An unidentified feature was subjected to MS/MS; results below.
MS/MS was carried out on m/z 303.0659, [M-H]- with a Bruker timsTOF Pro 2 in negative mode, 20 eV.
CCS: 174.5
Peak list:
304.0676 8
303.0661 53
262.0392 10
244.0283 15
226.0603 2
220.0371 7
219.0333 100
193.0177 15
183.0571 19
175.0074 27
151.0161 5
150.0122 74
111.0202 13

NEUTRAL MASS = 304.0727
PRECURSOR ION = C14H12ClN4O2-
FRAGMENTS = 219.0333 C11H8ClN2O-, 193.0177 C9H6ClN2O-, 183.0571 C11H7N2O-, 175.0074 C9H4ClN2-, 150.0122 C8H5ClN-
FORMULA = C14H13ClN4O2
RDBE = 10
GROUPS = amide; benzene ring; indole; aryl chloride
SMILES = n1c(C)noc1C(C)NC(=O)c1[nH]c2ccccc2c1Cl
